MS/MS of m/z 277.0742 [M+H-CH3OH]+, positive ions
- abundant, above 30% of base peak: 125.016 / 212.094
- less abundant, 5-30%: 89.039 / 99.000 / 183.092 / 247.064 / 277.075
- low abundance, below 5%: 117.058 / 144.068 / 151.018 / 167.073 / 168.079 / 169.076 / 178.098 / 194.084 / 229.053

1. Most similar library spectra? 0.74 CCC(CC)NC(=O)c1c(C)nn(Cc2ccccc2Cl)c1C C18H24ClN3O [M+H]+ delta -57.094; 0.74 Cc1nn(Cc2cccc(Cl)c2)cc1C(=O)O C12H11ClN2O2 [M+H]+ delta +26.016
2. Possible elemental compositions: C15H17ClN2O3 (+1.2 ppm), C12H21Cl2F3O (+3.2 ppm), C11H15F3N4OS (+4.1 ppm), C15H17ClF4 (-7.6 ppm); 56 CHNOPSFCl formulas within 10 ppm
3. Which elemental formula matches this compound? C15H17ClN2O3
4. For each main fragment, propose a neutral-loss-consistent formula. 247.064 C13H12ClN2O+, 212.094 C13H12N2O+, 183.092 C12H11N2+, 125.016 C7H6Cl+, 89.039 C7H5+
5. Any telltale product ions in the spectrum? 125.016 = chlorobenzyl
6. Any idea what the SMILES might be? c1(C2(OC)CCOCC2)nc(Cc2ccccc2Cl)no1
7. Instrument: Bruker timsTOF Pro 2
8. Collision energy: 20/40/60 eV combined
9. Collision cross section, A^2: 167.1
